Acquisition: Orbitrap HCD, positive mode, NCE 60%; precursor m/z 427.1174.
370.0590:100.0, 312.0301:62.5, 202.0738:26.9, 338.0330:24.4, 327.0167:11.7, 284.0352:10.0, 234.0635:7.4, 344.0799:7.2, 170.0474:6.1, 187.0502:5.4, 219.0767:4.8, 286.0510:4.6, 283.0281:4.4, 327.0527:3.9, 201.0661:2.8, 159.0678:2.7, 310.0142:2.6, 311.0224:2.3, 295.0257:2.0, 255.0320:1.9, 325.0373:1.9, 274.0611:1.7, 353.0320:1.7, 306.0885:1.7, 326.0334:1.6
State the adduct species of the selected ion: [M+H]+
Uncharged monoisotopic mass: 426.1095
Formula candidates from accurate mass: C21H25Cl2FN2S (+0.4 ppm), C22H22F4S2 (+0.5 ppm), C21H19ClN4O4 (+1.5 ppm); 132 CHNOPSFCl formulas within 5 ppm
Give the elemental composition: C21H19ClN4O4
Which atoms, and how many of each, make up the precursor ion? C21H20ClN4O4+
Q: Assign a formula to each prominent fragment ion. 370.0590 C18H13ClN3O4+; 344.0799 C17H15ClN3O3+; 338.0330 C17H9ClN3O3+; 327.0527 C17H12ClN2O3+; 283.0281 C15H8ClN2O2+; 219.0767 C11H11N2O3+; 187.0502 C10H7N2O2+
Chemotaxonomic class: Quinoline carboxamides
Predicted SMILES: COc1cc2nccc(Oc3ccc(NC(=O)NC4CC4)c(Cl)c3)c2cc1C(N)=O
Compound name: Lenvatinib
